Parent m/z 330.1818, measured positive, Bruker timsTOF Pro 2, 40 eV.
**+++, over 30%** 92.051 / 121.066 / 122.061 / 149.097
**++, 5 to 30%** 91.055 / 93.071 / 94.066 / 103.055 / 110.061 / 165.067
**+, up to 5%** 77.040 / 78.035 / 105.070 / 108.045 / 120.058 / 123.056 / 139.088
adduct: [M+H]+
precursor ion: C18H24N3O3+
fragments: 122.061 C7H8NO+; 121.066 C8H9O+; 92.051 C6H6N+
diagnostic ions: 91.055 = benzyl/tropylium, 77.040 = phenyl
formula: C18H23N3O3
rdbe: 9
smiles: O=C(NCc1cccnc1OC)NC(C)c1cccc(OCC)c1
name: 3-[1-(3-ethoxyphenyl)ethyl]-1-[(2-methoxypyridin-3-yl)methyl]urea
